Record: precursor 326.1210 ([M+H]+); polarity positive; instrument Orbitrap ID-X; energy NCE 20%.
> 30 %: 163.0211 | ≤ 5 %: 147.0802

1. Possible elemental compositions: C19H19NO2S (+0.2 ppm), C16H17F2NO4 (+3.6 ppm), C12H16FN7OS (+5.0 ppm); 26 CHNOPSFCl formulas within 5 ppm
2. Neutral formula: C19H19NO2S
3. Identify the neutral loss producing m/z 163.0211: C10H13NO
4. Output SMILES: O=C(CCCc1ccccc1)NCc1ccc(-c2ccsc2)o1
